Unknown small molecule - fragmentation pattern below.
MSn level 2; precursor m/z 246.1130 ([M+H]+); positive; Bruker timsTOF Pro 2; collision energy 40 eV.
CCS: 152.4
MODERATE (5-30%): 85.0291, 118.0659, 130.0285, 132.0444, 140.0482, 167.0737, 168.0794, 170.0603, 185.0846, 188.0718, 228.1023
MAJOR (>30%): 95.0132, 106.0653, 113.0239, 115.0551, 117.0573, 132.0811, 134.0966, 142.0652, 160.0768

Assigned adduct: [M+H]+. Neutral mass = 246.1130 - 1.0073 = 245.1057 Da.
Of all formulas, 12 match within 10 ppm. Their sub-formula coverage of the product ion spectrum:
C14H15NO3 +2.2 ppm, 100%
C9H16ClN5O +5.7 ppm, 62%
C8H16N5O2P +6.4 ppm, 100%
C12H12FN5 -8.0 ppm, 69%
C7H12FN7O2 +8.5 ppm, 99%
Candidate C14H15NO3 preferred (+2.2 ppm, RDBE 8); candidates such as C8H16N5O2P achieve the same coverage only with more heteroatom kinds.
Subformula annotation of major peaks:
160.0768 C10H10NO+, loss of C4H6O2
142.0652 C10H8N+, loss of C4H8O3
134.0966 C9H12N+, loss of C5H4O3
132.0811 C9H10N+, loss of C5H6O3
117.0573 C8H7N+, loss of C6H9O3
115.0551 C9H7+, loss of C5H9NO3
113.0239 C5H5O3+, loss of C9H11N
106.0653 C7H8N+, loss of C7H8O3
95.0132 C5H3O2+, loss of C9H13NO
Explained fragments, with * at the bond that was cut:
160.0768 *C(=O)N1CC(C)c2ccccc21
134.0966 *N1CC(C)c2ccccc21
132.0811 *N1CC(C)c2ccccc21
117.0573 *C1CN(*)c2ccccc21
What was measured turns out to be c12ccccc1C(C)CN2C(=O)C1(C(=O)O)CC1, i.e. C14H15NO3.
Stereochemistry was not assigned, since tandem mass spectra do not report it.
